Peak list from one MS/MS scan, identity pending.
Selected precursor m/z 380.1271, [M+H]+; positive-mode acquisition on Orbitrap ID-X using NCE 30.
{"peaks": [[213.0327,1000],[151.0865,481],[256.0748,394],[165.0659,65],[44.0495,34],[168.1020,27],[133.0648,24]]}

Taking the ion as [M+H]+, the neutral mass is 380.1271 - 1.0073 = 379.1198 Da.
Formula: C17H21N3O5S, -1.0 ppm, RDBE 9 (one of 61 candidates at 5 ppm).
Annotated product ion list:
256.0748 C10H14N3O3S+, loss of C7H8O2
213.0327 C8H9N2O3S+, loss of C9H13NO2
151.0865 C8H11N2O+, loss of C9H11NO4S
44.0495 C2H6N+, loss of C15H16N2O5S
Substructures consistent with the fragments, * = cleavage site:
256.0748 *CCNS(=O)(=O)c1cc2n(c1)CCCNC2=O
213.0327 *S(=O)(=O)c1cc2n(c1)CCCNC2=O
151.0865 *c1cc2n(c1)CCCNC2=O
The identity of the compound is COc1ccccc1OCCNS(=O)(=O)c1cc2n(c1)CCCNC2=O, formula C17H21N3O5S.
